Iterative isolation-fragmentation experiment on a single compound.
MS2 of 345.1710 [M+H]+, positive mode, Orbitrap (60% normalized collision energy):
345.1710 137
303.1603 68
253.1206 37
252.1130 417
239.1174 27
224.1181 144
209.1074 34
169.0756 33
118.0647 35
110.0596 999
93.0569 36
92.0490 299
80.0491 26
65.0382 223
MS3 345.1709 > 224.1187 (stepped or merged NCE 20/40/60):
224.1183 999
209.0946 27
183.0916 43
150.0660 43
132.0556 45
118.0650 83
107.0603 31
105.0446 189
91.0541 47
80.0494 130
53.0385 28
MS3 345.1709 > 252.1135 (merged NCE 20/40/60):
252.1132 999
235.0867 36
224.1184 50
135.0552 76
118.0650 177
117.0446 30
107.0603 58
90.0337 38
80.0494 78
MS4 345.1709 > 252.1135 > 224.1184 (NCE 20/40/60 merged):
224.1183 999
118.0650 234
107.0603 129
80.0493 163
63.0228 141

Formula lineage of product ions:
C21H21N4O+ -(C7H7NO)-> C14H14N3+
C21H21N4O+ -(C6H7N)-> C15H14N3O+ -(CO)-> C14H14N3+
1. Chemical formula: C21H20N4O
2. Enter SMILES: Cc1ccc(-c2nc(C)c3c(n2)N(Cc2ccccn2)C(=O)CC3)cc1
